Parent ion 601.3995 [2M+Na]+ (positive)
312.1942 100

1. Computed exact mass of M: 289.2042
2. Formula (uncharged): C18H27NO2
3. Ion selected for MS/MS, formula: C36H54N2NaO4+
4. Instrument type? Bruker timsTOF Pro 2
5. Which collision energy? 40 eV
6. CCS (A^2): 249.4
